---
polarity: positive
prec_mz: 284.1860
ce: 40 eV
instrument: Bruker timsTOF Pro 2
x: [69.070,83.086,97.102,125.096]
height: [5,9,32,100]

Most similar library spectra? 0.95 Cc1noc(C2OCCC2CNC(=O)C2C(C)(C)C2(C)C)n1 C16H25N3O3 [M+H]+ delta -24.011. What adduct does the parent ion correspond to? [M+H]+. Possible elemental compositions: C8H25N7O2S (-1.1 ppm), C15H25NO4 (+1.3 ppm), C13H27F2NOS (+2.1 ppm), C8H22FN7O3 (+6.7 ppm); 12 CHNOPSFCl formulas within 10 ppm. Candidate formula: C15H25NO4. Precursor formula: C15H26NO4+. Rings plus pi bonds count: 4. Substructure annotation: ester; amide; methoxy. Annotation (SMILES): COC(=O)C1(NC(=O)C2C(C)(C)C2(C)C)CCOCC1.
